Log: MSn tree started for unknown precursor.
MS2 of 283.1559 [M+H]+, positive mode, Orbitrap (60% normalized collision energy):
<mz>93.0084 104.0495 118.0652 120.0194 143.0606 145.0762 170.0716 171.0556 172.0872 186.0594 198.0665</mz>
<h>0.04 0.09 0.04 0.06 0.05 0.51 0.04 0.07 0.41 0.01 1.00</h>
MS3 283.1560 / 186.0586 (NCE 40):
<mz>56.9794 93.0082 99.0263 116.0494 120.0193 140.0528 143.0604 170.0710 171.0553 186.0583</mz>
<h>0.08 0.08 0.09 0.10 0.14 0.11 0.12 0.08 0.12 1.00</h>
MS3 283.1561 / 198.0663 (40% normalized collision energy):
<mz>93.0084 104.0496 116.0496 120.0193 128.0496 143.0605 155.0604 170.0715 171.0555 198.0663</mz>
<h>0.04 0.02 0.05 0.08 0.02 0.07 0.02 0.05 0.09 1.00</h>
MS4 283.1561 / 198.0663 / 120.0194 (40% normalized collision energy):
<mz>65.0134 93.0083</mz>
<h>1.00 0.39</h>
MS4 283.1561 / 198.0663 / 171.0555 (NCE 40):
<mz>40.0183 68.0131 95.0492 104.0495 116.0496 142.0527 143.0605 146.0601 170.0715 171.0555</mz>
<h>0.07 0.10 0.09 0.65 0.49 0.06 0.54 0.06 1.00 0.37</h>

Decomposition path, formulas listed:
C16H19N4O+, minus C5H11N gives C11H8N3O+, minus C6H6 gives C5H2N3O+
C16H19N4O+, minus C5H11N gives C11H8N3O+, minus CHN gives C10H7N2O+
What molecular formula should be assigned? C16H18N4O
Can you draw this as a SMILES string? CC1(NC(=O)Nc2cnc(-c3ccccc3)nc2)CCC1
